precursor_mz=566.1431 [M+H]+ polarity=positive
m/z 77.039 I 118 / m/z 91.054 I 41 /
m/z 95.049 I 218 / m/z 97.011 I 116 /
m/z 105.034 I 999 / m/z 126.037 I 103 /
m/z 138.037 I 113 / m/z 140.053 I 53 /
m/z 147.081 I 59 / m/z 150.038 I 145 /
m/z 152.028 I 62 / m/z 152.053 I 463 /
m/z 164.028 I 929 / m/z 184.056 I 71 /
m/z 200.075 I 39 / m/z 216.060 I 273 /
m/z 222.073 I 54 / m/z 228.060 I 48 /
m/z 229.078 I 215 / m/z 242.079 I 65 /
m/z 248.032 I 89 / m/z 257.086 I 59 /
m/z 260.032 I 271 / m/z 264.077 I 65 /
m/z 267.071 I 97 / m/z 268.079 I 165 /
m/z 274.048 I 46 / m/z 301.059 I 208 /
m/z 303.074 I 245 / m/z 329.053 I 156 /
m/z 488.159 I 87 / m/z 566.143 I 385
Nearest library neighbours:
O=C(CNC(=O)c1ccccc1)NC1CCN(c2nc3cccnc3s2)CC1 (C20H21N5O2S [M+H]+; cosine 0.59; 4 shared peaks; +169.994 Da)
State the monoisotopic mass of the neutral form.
565.1355
Formulas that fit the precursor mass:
C18H33F5NO7PS2 (+0.4 ppm), C29H23N7O2S2 (+0.6 ppm), C16H30F2N7O7PS2 (+0.8 ppm), C20H37ClNO9PS2 (+4.0 ppm), C20H34F2NO9PS2 (-4.0 ppm); 330 CHNOPSFCl formulas within 5 ppm
Formula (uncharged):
C29H23N7O2S2
Peak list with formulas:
303.074 C14H15N4S2+; 216.060 C11H10N3S+; 164.028 C7H6N3S+; 152.053 C8H10NS+; 105.034 C7H5O+
Suggested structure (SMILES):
O=C(c1ccccc1)c1ccc2nc(NC(=O)c3csc(C4CCN(c5ncnc6ccsc56)CC4)n3)[nH]c2c1
Which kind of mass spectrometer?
Orbitrap ID-X
Which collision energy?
merged NCE 20/60
